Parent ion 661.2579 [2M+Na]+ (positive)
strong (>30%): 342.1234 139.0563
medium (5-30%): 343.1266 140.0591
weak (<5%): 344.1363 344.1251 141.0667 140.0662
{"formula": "C16H18FN3O3", "rdbe": "9", "smiles": "COc1ccc(Cc2noc(C3(C)CCCNC3=O)n2)cc1F", "name": "3-{3-[(3-fluoro-4-methoxyphenyl)methyl]-1,2,4-oxadiazol-5-yl}-3-methylpiperidin-2-one", "instrument": "Bruker timsTOF Pro 2", "collision_energy": "60 eV", "ccs": "229.7"}
